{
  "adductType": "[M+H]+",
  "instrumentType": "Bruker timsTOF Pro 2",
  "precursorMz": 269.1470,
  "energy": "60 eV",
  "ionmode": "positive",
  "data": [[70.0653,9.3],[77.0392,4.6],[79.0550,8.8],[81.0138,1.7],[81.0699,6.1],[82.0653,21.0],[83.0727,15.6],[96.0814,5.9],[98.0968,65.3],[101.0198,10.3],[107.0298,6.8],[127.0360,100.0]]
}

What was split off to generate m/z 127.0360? C7H14N2O. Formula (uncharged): C14H18F2N2O. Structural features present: amide; secondary amine; benzene ring; piperidine; aryl fluoride. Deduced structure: CC1NCCCC1NC(=O)Cc1c(F)cccc1F.
